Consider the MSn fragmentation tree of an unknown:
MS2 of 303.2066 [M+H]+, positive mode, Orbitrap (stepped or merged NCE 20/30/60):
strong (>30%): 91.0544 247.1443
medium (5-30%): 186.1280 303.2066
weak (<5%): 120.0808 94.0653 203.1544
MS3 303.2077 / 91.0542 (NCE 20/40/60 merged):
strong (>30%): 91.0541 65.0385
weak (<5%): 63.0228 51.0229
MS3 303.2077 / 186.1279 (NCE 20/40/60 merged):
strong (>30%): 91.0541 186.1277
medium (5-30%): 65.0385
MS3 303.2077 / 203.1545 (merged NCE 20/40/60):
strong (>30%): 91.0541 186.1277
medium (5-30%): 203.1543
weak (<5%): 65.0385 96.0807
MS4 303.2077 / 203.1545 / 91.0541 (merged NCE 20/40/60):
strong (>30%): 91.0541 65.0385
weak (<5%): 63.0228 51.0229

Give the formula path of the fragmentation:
C18H27N2O2+, minus C11H20N2O2 gives C7H7+
C18H27N2O2+, minus C5H11NO2 gives C13H16N+
C18H27N2O2+, minus C5H8O2 gives C13H19N2+, minus C6H12N2 gives C7H7+
Molecular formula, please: C18H26N2O2. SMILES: CC(C)(C)OC(=O)NC1CN(Cc2ccccc2)CC12CC2.
